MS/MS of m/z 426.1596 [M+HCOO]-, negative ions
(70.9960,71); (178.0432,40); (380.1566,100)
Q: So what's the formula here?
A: C20H23N5OS
Q: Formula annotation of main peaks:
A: 380.1566 C20H22N5OS-; 178.0432 C8H8N3S-
Q: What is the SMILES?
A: Cc1nc(-c2cnn(C)c2)sc1C(=O)NCCN1c2ccccc2CC1C
Q: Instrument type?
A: Bruker timsTOF Pro 2
Q: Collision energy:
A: 20/40/60 eV combined
Q: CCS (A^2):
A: 211.1
